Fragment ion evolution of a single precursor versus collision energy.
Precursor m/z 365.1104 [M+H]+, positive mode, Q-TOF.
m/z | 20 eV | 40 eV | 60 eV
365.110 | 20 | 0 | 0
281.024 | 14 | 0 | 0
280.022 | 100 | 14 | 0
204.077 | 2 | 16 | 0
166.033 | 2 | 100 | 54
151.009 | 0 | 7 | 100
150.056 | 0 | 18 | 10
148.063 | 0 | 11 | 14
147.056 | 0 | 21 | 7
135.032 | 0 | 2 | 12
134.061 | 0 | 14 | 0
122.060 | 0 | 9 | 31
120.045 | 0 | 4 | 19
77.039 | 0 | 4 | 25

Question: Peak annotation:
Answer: 280.022 C11H10N3O2S2+, 122.060 C7H8NO+, 120.045 C7H6NO+, 77.039 C6H5+
Question: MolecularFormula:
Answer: C16H20N4O2S2
Question: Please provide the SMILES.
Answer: S(CC(=O)NC1CCCC1)c1nnc(Nc2ccccc2OC)s1
